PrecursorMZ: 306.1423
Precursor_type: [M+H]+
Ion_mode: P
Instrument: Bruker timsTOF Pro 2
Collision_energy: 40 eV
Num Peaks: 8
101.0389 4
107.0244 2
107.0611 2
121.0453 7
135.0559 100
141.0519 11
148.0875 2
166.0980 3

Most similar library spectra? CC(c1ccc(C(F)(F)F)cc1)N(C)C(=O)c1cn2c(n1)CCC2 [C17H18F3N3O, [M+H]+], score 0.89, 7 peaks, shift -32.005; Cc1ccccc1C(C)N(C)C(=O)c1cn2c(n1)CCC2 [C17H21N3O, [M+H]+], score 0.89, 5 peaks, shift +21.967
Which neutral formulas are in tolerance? C16H17F2N3O (+3.5 ppm), C10H19F4N3O3 (-4.0 ppm), C11H23F3NO3P (-5.7 ppm), C19H16FN3 (+7.2 ppm); 26 CHNOPSFCl formulas within 10 ppm
Identify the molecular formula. C16H17F2N3O
What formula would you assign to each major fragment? 141.0519 C8H7F2+; 135.0559 C7H7N2O+; 121.0453 C8H6F+; 101.0389 C8H5+
What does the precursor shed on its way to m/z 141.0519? C8H11N3O
What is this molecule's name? N-[1-(2,5-difluorophenyl)ethyl]-N-methyl-5H,6H,7H-pyrrolo[1,2-a]imidazole-2-carboxamide
Proposed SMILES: CC(c1cc(F)ccc1F)N(C)C(=O)c1cn2c(n1)CCC2
